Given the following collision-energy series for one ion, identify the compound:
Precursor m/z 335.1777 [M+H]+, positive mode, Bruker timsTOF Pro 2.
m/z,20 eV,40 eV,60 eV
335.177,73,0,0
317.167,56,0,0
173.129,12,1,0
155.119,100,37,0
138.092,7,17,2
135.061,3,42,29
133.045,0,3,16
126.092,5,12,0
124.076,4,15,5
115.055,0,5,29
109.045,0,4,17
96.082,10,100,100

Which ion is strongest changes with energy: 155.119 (C8H15N2O+) at the low end, 96.082 (C6H10N+) at the high end.
FORMULA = C18H23FN2O3
SMILES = CNC(=O)CC1(O)CCCN(C(=O)CC=Cc2ccc(F)cc2)C1
